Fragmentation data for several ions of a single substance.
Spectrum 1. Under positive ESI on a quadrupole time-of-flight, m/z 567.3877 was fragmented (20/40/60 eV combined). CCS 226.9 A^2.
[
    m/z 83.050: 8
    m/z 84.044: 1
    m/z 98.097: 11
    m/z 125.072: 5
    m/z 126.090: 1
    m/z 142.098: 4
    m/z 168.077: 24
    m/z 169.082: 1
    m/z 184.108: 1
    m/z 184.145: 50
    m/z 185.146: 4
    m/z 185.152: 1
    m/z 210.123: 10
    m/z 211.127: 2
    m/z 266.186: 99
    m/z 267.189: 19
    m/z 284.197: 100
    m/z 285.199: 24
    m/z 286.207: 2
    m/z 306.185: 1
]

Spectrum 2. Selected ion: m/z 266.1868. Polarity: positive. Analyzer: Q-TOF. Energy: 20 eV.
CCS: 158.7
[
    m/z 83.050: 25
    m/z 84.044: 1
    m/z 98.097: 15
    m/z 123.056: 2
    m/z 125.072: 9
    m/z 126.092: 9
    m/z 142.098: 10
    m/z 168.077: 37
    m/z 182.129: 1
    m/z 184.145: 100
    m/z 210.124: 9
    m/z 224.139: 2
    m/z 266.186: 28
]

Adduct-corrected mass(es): 283.1902 from 567.3877 as [2M+H]+, 283.1901 from 266.1868 as [M+H-H2O]+.
Question: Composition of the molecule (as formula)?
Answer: C14H25N3O3
Question: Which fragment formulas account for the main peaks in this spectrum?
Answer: from the [2M+H]+ precursor, 284.197 C14H26N3O3+, 266.186 C14H24N3O2+, 184.145 C9H18N3O+, 168.077 C7H10N3O2+, 98.097 C6H12N+
Question: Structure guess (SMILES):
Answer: CC(C)N1C(=O)NC2CN(C(=O)CC(C)(C)O)CCC21
